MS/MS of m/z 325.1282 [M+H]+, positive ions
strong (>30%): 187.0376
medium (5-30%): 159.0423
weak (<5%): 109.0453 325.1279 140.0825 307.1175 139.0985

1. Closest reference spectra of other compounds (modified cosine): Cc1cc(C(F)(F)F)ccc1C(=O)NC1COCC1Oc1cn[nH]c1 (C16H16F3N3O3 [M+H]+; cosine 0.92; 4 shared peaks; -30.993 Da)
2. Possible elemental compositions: C12H17ClN8O (-1.4 ppm), C15H15F3N4O (+3.5 ppm), C14H19F3O5 (+7.6 ppm); 52 CHNOPSFCl formulas within 10 ppm
3. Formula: C15H15F3N4O
4. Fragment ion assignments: 187.0376 C9H6F3O+, 159.0423 C8H6F3+
5. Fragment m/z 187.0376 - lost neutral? C6H10N4
6. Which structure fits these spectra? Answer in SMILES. Cc1ccc(C(=O)Nc2nnc(C3CC3)n2C)cc1C(F)(F)F
7. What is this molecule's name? N-(5-cyclopropyl-4-methyl-4H-1,2,4-triazol-3-yl)-4-methyl-3-(trifluoromethyl)benzamide
8. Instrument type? Bruker timsTOF Pro 2
9. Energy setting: 40 eV
10. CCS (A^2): 175.4
